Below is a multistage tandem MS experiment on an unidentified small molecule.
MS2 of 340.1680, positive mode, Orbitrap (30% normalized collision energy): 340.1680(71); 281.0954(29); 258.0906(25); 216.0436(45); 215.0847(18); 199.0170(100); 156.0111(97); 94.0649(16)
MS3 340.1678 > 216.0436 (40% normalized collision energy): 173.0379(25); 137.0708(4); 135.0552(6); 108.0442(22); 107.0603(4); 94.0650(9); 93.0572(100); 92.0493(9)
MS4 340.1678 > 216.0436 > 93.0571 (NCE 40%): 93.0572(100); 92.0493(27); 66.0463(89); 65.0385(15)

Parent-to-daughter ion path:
C16H26N3O3S+ -(C9H16)-> C7H10N3O3S+ -(CH3N2O3S)-> C6H7N+
What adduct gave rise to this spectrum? [M+H]+. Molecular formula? C16H25N3O3S. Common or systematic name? 4-{[(cyclohexylamino)carbonyl]amino}-N-isopropylbenzenesulfonamide. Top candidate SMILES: CC(C)NS(=O)(=O)c1ccc(NC(=O)NC2CCCCC2)cc1.
